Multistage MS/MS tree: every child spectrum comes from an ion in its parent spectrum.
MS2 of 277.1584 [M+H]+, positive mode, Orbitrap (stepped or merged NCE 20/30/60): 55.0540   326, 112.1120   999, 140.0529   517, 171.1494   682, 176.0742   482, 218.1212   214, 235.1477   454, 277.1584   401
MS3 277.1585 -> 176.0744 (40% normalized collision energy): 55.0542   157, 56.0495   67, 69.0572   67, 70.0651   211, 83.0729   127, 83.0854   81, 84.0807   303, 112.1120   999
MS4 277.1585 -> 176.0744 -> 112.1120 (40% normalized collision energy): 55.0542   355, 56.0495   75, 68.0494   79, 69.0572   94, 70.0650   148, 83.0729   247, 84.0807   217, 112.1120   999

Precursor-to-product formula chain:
C12H25N2O3S+ -(C5H11NO)-> C7H14NO2S+ -(O2S)-> C7H14N+
Question: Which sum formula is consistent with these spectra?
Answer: C12H24N2O3S
Question: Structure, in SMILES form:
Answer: CCC1CN(S(=O)(=O)C(C)C)CCC1NC(C)=O
